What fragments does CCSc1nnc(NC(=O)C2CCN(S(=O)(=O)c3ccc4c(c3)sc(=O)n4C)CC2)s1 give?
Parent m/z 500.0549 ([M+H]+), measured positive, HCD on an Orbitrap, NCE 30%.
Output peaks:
82.065 / 8% <C5H8N+>; 162.015 / 91% <C4H8N3S2+>; 227.979 / 40% <C8H6NO3S2+>; 257.005 / 47% <C9H9N2O3S2+>; 311.052 / 100% <C13H15N2O3S2+>; 339.047 / 44% <C14H15N2O4S2+>; 500.054 / 16% <C18H22N5O4S4+>
